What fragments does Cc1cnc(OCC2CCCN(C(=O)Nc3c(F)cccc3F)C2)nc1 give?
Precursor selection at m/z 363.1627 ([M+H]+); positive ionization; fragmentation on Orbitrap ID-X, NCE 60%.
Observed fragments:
# over 30%
44.0494 [C2H6N+] / 98.0964 [C6H12N+]
# 5 to 30%
69.0698 [C5H9+] / 81.0697 [C6H9+] / 111.0553 [C5H7N2O+] / 234.1248 [C12H16N3O2+]
# up to 5%
42.0339 [C2H4N+] / 55.0544 [C4H7+] / 56.0495 [C3H6N+] / 70.0651 [C4H8N+] / 79.0542 [C6H7+] / 96.0810 [C6H10N+] / 123.0554 [C6H7N2O+] / 124.0762 [C7H10NO+] / 253.1153 [C13H15F2N2O+]
